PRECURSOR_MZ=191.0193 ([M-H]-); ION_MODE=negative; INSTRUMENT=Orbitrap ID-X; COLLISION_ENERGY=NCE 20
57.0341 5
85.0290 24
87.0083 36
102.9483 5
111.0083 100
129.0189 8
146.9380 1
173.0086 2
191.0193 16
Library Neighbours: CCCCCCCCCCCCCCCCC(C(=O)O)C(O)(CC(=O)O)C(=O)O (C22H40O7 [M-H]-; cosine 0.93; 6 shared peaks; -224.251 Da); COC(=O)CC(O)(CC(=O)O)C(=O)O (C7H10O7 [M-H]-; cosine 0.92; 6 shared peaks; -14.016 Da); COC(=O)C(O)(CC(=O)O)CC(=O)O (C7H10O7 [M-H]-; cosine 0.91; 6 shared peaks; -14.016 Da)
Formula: C6H8O7
Precursor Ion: C6H7O7-
Class: Tricarboxylic acids and derivatives
Np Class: Fatty acids > Fatty Acids and Conjugates
Smiles: O=C(O)CC(O)(CC(=O)O)C(=O)O
Name: citric acid
Reported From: Caenorhabditis elegans, Aronia melanocarpa, Vaccinium macrocarpon and 17 more
